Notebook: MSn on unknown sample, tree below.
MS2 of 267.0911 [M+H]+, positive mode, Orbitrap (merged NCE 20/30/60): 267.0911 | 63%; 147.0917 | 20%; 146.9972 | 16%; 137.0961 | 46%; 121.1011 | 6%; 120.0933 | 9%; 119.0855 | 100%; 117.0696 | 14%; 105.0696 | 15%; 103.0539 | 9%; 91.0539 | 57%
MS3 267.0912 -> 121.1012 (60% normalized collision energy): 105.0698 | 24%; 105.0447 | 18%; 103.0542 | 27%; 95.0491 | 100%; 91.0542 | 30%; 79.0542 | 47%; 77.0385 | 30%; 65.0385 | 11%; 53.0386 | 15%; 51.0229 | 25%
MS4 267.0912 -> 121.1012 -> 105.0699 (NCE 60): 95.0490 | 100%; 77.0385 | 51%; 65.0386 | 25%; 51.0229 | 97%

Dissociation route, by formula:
C11H15N4O2S+ -(C2H2N4O2S)-> C9H13+ -(CH4)-> C8H9+
Which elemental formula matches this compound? C11H14N4O2S
What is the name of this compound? 2,4,6-trimethyl-N-(1H-1,2,4-triazol-3-yl)benzene-1-sulfonamide
Compound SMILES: Cc1cc(C)c(S(=O)(=O)Nc2ncn[nH]2)c(C)c1
